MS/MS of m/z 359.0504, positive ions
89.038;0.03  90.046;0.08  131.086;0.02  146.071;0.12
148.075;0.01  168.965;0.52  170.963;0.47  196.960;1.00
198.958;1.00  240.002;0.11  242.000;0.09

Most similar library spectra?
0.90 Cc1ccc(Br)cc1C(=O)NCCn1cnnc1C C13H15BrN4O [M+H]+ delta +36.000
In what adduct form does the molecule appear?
[M+H]+
Elemental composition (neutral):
C16H15BrN4O
Elemental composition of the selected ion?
C16H16BrN4O+
Which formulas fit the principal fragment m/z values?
240.002 C10H11BrNO+, 196.960 C8H6BrO+, 168.965 C7H6Br+, 146.071 C8H8N3+, 90.046 C7H6+
Propose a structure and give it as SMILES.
Cc1ccc(Br)cc1C(=O)NCCNc1ccc(C#N)cn1
Instrument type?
Bruker timsTOF Pro 2
CE:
40 eV
CCS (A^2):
183.5
